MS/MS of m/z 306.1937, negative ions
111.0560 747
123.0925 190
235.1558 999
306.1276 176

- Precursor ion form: [M-H]-
- Best-fit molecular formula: C15H25N5O2
- Give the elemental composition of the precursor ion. C15H24N5O2-
- Assigned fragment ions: 235.1558 C12H19N4O-; 123.0925 C7H11N2-; 111.0560 C5H7N2O-
- What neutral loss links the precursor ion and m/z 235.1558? C3H5NO
- Annotation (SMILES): CCNC(=O)N1CCC(NC(=O)c2cc(C(C)C)nn2C)C1
- Instrument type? Orbitrap ID-X
- CE: NCE 30
